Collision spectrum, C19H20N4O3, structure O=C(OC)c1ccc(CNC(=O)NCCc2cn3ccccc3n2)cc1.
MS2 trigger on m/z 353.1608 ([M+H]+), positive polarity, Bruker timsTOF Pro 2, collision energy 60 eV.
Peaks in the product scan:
```
145.077: I = 100
132.069: I = 41
133.076: I = 29
78.034: I = 15
188.082: I = 11
121.065: I = 6
131.061: I = 5
118.066: I = 3
117.057: I = 3
105.045: I = 2
119.060: I = 2
91.054: I = 2
```
Ion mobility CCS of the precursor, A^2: 179.0
